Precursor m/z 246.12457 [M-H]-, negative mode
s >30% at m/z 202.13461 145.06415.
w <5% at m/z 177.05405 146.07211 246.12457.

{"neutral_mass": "247.1321", "formula": "C13H17N3O2", "smiles": "Cc1cc(C(=O)O)c2c(C)nn(C(C)(C)C)c2n1", "instrument": "Orbitrap ID-X", "collision_energy": "NCE 30%"}
